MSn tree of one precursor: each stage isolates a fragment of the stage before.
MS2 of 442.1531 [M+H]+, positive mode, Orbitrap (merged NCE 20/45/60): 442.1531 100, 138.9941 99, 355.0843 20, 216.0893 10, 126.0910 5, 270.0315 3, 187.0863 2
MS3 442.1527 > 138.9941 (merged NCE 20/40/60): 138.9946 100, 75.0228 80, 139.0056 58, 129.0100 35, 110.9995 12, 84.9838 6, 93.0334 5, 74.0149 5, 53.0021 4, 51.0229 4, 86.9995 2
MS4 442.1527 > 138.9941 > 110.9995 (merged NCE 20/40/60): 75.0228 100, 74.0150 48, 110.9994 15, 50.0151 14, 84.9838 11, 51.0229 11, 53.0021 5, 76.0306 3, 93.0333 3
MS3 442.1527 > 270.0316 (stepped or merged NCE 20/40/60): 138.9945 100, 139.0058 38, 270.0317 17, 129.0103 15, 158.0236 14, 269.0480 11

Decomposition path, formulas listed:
C23H25ClN3O4+ -(C8H16N2O2)-> C15H9ClNO2+
{"formula": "C23H24ClN3O4", "smiles": "O=C1C(=O)N(CCCN2CCOCC2)C(c2cccnc2)C1=C(O)c1ccc(Cl)cc1"}
